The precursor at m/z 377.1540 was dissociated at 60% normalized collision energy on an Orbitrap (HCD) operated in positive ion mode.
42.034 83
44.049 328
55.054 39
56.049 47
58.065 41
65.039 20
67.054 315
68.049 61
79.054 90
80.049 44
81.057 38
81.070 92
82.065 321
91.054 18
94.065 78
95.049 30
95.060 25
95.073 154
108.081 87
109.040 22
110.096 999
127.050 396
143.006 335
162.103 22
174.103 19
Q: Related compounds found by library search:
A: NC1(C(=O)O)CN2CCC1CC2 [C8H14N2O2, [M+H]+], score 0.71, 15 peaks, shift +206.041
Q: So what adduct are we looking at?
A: [M+H]+
Q: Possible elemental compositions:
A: C19H22ClFN4O (+0.3 ppm), C11H24Cl2F2N8 (-0.5 ppm), C20H20N6S (-0.8 ppm), C11H28N4O6S2 (+4.5 ppm); 56 CHNOPSFCl formulas within 5 ppm
Q: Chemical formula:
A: C19H22ClFN4O
Q: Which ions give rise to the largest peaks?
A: 143.006 C7H5ClF+, 110.096 C7H12N+, 82.065 C5H8N+, 67.054 C5H7+, 44.049 C2H6N+
Q: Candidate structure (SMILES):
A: CN1CC2C(C1)C2CN(Cc1ccc(F)c(Cl)c1)C(=O)c1cn(C)cn1
